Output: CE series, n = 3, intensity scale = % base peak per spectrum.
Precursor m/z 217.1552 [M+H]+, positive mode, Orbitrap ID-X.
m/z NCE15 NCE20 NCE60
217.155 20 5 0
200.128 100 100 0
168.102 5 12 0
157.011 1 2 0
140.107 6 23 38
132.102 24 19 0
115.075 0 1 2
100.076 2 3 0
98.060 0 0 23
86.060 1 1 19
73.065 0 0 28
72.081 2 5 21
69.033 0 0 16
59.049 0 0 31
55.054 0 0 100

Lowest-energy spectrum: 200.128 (C10H18NO3+) on top. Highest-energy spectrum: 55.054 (C4H7+) on top.
Annotate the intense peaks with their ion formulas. 200.128 C10H18NO3+; 168.102 C9H14NO2+; 140.107 C8H14NO+; 132.102 C6H14NO2+; 98.060 C5H8NO+; 86.060 C4H8NO+; 73.065 C4H9O+; 72.081 C4H10N+
Deduce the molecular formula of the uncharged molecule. C10H20N2O3
Putative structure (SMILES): COC(=O)C(C)(C)CNC(=O)CCCN
